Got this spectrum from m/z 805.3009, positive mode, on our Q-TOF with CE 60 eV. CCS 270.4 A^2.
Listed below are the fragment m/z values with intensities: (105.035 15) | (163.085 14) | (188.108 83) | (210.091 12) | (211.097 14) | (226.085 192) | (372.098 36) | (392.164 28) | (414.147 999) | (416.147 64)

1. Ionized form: [2M+Na]+
2. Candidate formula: C19H25N3O4S
3. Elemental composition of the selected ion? C38H50N6NaO8S2+
4. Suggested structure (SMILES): CC(C)c1cc(CNS(=O)(=O)C2CCCN(C(=O)c3ccccc3)C2)on1
